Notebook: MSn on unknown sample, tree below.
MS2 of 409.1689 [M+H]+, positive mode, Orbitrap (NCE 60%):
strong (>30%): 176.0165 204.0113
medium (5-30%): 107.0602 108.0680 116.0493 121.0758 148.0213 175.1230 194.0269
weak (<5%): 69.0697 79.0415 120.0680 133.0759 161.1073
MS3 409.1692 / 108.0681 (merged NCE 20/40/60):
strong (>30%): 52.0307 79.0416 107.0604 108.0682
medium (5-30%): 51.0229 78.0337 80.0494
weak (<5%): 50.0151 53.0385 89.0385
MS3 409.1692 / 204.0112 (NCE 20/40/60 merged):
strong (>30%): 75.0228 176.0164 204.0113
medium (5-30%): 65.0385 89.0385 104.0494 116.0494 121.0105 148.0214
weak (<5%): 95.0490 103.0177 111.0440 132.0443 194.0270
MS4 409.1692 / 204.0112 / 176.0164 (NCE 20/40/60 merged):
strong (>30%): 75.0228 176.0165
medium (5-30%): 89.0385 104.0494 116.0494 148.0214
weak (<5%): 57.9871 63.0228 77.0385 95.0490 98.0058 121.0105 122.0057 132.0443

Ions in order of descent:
C22H25N4O2S+, minus C16H17N2O2S gives C6H8N2+
C22H25N4O2S+, minus C12H19N3 gives C10H6NO2S+, minus CO gives C9H6NOS+
1. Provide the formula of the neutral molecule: C22H24N4O2S
2. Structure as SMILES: CN(CC1CCN(c2ccncc2)CC1)C(=O)c1cccc(Oc2nccs2)c1
3. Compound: N-methyl-N-{[1-(pyridin-4-yl)piperidin-4-yl]methyl}-3-(1,3-thiazol-2-yloxy)benzamide
